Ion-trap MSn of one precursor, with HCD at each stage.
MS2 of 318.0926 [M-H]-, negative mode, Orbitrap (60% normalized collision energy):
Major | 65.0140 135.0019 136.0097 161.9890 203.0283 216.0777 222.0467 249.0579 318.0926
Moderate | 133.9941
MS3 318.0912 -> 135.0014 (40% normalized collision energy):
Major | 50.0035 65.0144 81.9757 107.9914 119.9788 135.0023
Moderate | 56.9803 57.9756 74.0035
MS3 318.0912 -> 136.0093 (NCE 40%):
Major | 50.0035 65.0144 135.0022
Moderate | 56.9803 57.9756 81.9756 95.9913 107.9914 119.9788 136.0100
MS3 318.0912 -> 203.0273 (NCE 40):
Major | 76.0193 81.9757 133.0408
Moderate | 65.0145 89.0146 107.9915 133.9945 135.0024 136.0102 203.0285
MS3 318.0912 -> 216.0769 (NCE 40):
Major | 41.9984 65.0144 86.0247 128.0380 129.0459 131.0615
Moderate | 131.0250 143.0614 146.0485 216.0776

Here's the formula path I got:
C15H16N3O3S- -(C9H13NO3)-> C6H3N2S-
C15H16N3O3S- -(C9H12NO3)-> C6H4N2S-
C15H16N3O3S- -(C5H9NO2)-> C10H7N2OS-
Formula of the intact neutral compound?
C15H17N3O3S
Output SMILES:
Cc1c(C(=O)N2CCOCC2)sc(NC(=O)C2CC2)c1C#N
